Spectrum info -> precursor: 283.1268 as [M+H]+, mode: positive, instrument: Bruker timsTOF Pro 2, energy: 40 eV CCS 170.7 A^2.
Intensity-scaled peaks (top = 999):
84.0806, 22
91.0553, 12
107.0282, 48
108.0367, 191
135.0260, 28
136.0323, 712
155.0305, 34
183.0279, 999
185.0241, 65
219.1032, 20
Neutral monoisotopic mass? 282.1202
Note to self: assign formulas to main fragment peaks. 183.0279 C9H8FOS+, 136.0323 C8H5FO+, 108.0367 C7H5F+
Annotate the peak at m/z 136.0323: C8H5FO+
Which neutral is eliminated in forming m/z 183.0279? C5H12N2
Formula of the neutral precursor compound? C14H19FN2OS
Unsaturation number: 6
What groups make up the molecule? amide, primary amine, thioether, benzene ring, piperidine, aryl fluoride
Proposed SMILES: CSCc1cc(C(=O)N2CCCC(N)C2)ccc1F
